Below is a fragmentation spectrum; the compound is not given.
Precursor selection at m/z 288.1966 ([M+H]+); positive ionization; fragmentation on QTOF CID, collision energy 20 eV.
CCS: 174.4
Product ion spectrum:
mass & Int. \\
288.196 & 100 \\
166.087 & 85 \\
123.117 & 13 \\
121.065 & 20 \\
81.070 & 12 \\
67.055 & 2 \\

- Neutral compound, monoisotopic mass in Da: 287.1885
- Deduce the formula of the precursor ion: C18H26NO2+
- Label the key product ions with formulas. 166.087 C9H12NO2+, 123.117 C9H15+, 121.065 C8H9O+, 81.070 C6H9+
- What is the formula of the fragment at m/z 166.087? C9H12NO2+
- Going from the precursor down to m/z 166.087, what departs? C9H14
- Signature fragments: 121.065 = methoxybenzyl
- MolecularFormula: C18H25NO2
- Number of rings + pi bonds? 7
- What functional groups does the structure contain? amide, methoxy, benzene ring
- Deduced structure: COc1ccc(CC(=O)NC(C)C2CC3CCC2C3)cc1
